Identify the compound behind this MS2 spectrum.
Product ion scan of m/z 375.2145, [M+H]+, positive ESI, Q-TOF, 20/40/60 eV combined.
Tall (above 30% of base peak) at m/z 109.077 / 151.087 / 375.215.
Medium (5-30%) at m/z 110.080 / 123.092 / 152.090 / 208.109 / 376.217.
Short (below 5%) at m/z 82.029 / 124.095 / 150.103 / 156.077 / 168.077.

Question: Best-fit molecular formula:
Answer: C18H26N6O3
Question: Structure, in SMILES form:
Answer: Cc1cc(CCC(=O)NC2CCN(c3cc(=O)n(C)c(=O)n3C)C2)nn1C
